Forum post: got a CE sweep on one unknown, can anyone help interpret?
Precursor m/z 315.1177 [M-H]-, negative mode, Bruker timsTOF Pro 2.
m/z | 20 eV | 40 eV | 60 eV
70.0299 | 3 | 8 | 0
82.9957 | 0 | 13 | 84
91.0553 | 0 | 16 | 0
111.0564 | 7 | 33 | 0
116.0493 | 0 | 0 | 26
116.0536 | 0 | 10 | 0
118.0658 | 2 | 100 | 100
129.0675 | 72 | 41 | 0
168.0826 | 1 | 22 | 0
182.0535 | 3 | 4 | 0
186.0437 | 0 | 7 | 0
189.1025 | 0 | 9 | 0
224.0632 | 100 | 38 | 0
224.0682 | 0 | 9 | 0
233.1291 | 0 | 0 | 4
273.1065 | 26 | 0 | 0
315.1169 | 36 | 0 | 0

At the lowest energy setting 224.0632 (C10H12N2O2S-) is the base peak; at the highest, 118.0658 (C8H8N-) is.
1. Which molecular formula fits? C17H20N2O2S
2. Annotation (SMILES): CC(=O)NCCC(=O)NC(Cc1ccccc1)c1cccs1
